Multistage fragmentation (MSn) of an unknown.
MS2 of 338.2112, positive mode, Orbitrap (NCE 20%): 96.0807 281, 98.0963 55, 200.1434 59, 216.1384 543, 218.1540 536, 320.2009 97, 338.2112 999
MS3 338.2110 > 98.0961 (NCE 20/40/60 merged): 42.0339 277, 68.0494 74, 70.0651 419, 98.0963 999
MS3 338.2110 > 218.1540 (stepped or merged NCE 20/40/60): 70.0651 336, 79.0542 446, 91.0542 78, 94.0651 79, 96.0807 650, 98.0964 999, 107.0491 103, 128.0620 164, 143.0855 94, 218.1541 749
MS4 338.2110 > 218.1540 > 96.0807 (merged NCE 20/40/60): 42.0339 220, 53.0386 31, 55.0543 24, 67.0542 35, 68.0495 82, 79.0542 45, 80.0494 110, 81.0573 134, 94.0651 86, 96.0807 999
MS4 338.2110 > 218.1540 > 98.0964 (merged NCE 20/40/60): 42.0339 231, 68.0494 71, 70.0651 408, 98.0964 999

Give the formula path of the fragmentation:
C22H28NO2+ -(C16H16O2)-> C6H12N+
C22H28NO2+ -(C8H8O)-> C14H20NO+ -(C8H10O)-> C6H10N+
C22H28NO2+ -(C8H8O)-> C14H20NO+ -(C8H8O)-> C6H12N+
Q: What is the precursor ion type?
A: [M+H]+
Q: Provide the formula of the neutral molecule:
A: C22H27NO2
Q: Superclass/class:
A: Organic oxygen compounds > Organooxygen compounds > Carbonyl compounds
Q: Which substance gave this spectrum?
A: lobeline
Q: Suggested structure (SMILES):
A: CN1C(CC(=O)c2ccccc2)CCCC1CC(O)c1ccccc1
